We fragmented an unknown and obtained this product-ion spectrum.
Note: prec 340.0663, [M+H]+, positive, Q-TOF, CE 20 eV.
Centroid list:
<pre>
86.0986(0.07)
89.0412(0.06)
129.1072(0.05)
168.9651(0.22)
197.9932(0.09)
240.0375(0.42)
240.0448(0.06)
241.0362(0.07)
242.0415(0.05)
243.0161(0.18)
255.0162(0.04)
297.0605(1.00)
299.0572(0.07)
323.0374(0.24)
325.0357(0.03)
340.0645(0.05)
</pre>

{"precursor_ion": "C14H19BrN3O2+", "fragments": "323.0374 C14H16BrN2O2+; 297.0605 C13H18BrN2O+; 241.0362 C10H14BrN2+; 240.0375 C11H15BrN+; 197.9932 C8H9BrN+; 168.9651 C7H6Br+; 86.0986 C5H12N+", "formula": "C14H18BrN3O2", "rdbe": "7", "groups": "amide; urea; benzene ring; aryl bromide", "smiles": "NC(=O)NCC(=O)N(Cc1cccc(Br)c1)CC1CC1"}
